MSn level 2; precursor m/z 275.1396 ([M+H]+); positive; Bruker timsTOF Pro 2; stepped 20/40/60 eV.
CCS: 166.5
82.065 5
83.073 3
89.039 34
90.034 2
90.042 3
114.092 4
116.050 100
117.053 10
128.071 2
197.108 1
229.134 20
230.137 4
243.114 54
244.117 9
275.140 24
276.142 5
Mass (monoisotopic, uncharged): 274.1317. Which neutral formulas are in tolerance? C15H18N2O3 (+2.1 ppm), C10H19ClN6O (+5.2 ppm), C9H20F2N2O5 (-6.2 ppm); 18 CHNOPSFCl formulas within 10 ppm. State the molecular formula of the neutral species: C15H18N2O3. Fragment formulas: 243.114 C14H15N2O2+; 116.050 C8H6N+; 89.039 C7H5+. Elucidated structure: COCC1(C(=O)O)CCCN1Cc1cccc(C#N)c1.
